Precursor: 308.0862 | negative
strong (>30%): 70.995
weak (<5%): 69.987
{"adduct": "[M-H]-", "formula": "C17H15N3OS", "groups": "amide; benzene ring", "smiles": "n1nc(C)c(C(=O)NC(c2ccccc2)c2ccccc2)s1", "instrument": "Bruker timsTOF Pro 2", "collision_energy": "60 eV", "ccs": "186.3"}
